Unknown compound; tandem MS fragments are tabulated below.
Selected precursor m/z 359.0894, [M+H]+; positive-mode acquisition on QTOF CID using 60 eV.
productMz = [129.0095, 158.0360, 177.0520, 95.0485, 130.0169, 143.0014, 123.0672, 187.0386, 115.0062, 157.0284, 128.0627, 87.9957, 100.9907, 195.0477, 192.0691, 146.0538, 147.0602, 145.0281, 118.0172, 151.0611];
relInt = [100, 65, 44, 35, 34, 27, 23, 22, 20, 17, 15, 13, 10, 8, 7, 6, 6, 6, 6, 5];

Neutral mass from [M+H]+: 359.0894 - 1.0073 = 358.0821 Da.
Formula: C15H14ClF3N4O, +3.6 ppm, RDBE 9 (one of 132 candidates at 10 ppm).
Identify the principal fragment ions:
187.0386 C6H8ClN4O+, loss of C9H7F3
151.0611 C6H7N4O+, loss of C9H8ClF3
130.0169 C4H5ClN3+, loss of C11H10F3NO
115.0062 C4H4ClN2+, loss of C11H11F3N2O
Bond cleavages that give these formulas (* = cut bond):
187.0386 *C(O)CN(*)c1ncnc(N)c1Cl
130.0169 *c1ncnc(N)c1Cl
115.0062 *c1ncnc(*)c1Cl
So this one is 1-(6-amino-5-chloropyrimidin-4-yl)-5-[2-(trifluoromethyl)phenyl]pyrrolidin-3-ol, C15H14ClF3N4O, with SMILES Nc1ncnc(N2CC(O)CC2c2ccccc2C(F)(F)F)c1Cl.
